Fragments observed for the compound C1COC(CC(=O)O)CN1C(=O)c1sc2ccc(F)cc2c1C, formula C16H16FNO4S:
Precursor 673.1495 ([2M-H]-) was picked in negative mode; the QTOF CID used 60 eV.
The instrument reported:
252.047(3)  209.006(8)  165.018(100)[C9H6FS-]  86.024(4)[C3H4NO2-]
CCS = 231.5
